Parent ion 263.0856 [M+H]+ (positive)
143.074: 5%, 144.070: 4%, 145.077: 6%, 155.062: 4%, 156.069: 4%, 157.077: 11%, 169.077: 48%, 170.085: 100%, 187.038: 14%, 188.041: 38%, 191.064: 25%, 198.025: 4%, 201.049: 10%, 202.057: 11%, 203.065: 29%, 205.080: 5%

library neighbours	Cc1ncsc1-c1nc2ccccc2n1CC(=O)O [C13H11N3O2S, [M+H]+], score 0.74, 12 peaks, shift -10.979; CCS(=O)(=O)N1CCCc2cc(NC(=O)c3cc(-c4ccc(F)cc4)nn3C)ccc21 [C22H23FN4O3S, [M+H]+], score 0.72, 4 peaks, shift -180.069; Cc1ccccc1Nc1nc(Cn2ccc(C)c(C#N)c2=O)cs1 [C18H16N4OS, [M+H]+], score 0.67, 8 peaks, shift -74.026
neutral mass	262.0776
formula	C13H14N2O2S
precursor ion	C13H15N2O2S+
smiles	COCC(=O)Nc1cccnc1-c1csc(C)c1
name	2-methoxy-N-[2-(5-methylthiophen-3-yl)pyridin-3-yl]acetamide
instrument	Bruker timsTOF Pro 2
collision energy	40 eV
ccs	156.7
